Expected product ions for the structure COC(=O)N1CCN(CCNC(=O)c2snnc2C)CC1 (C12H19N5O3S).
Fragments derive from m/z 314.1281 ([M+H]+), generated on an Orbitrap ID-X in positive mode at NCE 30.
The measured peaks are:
98.0600 (72, C5H8NO+), 98.9899 (33), 111.0916 (30, C6H11N2+), 114.0372 (52), 128.0706 (37, C6H10NO2+), 142.0321 (999), 144.0477 (82), 157.0972 (55, C7H13N2O2+), 169.0973 (30, C8H13N2O2+), 171.1129 (295, C8H15N2O2+), 214.1189 (23, C9H16N3O3+), 230.0961 (34)
